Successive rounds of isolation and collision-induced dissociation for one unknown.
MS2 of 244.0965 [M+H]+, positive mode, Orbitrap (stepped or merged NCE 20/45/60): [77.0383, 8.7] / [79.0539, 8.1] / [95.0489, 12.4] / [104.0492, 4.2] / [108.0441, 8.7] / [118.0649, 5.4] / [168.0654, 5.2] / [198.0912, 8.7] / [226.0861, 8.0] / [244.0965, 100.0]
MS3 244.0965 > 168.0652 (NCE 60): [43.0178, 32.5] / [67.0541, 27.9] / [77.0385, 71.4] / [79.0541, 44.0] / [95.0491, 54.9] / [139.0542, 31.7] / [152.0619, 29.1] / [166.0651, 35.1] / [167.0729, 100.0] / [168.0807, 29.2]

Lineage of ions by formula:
C14H14NO3+ -(C6H4)-> C8H10NO3+
Question: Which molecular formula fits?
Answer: C14H13NO3
Question: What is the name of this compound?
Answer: 2,4-dimethyl-6-oxo-1-phenyl-1,6-dihydropyridine-3-carboxylic acid
Question: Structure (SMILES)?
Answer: Cc1cc(=O)n(-c2ccccc2)c(C)c1C(=O)O
